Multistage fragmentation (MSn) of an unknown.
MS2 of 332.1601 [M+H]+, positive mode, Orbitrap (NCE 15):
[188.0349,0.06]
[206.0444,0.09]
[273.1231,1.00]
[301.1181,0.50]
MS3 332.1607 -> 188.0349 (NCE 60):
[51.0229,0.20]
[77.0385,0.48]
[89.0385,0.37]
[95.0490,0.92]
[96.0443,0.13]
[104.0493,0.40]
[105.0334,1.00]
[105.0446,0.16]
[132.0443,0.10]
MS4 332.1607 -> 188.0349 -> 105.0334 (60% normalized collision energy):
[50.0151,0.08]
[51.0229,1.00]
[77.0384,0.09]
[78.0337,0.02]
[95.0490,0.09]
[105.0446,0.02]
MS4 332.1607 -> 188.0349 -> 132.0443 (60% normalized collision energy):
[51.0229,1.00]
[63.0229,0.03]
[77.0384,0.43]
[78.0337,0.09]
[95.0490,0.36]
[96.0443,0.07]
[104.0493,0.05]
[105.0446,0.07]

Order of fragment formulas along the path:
C17H22N3O4+ -(C7H16N2O)-> C10H6NO3+ -(C2O2)-> C8H6NO+
{"formula": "C17H21N3O4", "smiles": "CNC(=O)C(CC(C)C)NC(=O)c1ccc(-c2ccco2)[nH]c1=O"}
